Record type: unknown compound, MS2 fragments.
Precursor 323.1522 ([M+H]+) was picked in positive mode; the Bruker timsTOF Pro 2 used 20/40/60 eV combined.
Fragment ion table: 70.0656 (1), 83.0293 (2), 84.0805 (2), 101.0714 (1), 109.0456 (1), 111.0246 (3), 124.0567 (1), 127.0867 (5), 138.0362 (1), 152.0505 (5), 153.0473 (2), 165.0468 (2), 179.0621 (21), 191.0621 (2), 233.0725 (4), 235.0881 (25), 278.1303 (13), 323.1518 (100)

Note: [M+H]+ assumed; M = 323.1522 - 1.0073 = 322.1449 Da.
Within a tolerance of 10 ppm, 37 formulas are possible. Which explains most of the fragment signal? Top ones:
C16H23N2O3P +0.9 ppm, 90%
C15H19FN4O3 +2.5 ppm, 100%
C18H18N4O2 +6.0 ppm, 92%
Result: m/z 153.0473 explained (C7H6FN2O+, C15H19FN4O3); not explained (C18H18N4O2).
Since C15H19FN4O3 explains more fragment intensity than any rival, it was chosen (+2.5 ppm, RDBE 8).
Subformula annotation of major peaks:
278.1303 C14H17FN3O2+, loss of formamide (or NH3 + CO) (CH3NO)
235.0881 C12H12FN2O2+, loss of C3H8N2O
233.0725 C12H10FN2O2+, loss of C3H10N2O
179.0621 C9H8FN2O+, loss of C6H12N2O2
127.0867 C6H11N2O+, loss of C9H9FN2O2
All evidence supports C15H19FN4O3 with the connectivity CN(CC(N)=O)CC1CN(c2nc3cc(F)ccc3o2)CCO1.
